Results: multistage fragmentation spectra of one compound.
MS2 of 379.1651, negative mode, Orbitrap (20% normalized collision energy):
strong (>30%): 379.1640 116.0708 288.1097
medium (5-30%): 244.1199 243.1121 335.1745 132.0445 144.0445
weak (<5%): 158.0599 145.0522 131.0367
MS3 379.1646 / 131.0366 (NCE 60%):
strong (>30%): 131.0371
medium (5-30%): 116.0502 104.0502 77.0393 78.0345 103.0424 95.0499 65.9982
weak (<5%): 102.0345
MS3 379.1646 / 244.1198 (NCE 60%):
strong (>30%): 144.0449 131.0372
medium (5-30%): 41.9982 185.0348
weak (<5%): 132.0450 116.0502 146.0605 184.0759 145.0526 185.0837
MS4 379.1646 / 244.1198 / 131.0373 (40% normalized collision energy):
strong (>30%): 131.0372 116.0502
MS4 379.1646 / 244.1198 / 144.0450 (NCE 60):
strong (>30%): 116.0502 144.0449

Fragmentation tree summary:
C22H23N2O4-, minus C8H7O2 gives C14H16N2O2-, minus C6H11NO gives C8H5NO-
C22H23N2O4-, minus C8H7O2 gives C14H16N2O2-, minus C5H10NO gives C9H6NO-
1. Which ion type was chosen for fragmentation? [M-H]-
2. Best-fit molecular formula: C22H24N2O4
3. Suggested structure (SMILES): CC(C)C(NC(=O)Cn1ccc2ccc(OCc3ccccc3)cc21)C(=O)O
